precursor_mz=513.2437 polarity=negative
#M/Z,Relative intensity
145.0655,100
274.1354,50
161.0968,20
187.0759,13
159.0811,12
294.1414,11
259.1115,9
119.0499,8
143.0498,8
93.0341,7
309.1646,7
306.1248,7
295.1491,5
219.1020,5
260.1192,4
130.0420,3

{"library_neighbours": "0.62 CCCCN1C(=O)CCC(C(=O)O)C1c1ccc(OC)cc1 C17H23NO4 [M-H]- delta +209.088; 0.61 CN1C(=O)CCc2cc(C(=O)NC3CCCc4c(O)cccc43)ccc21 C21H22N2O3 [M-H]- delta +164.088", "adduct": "[M-H]-", "formula": "C33H35FO4", "precursor_ion": "C33H34FO4-", "fragments": "274.1354 C20H18O-; 187.0759 C12H11O2-; 161.0968 C11H13O-; 159.0811 C11H11O-; 145.0655 C10H9O-", "groups": "carboxylic acid, methoxy, benzene ring, aryl fluoride", "smiles": "COc1ccc(F)c(-c2ccc(COc3cccc(C(CC(=O)O)C4CC4)c3)cc2C2=CCCC2(C)C)c1", "instrument": "Orbitrap ID-X", "collision_energy": "NCE 60"}
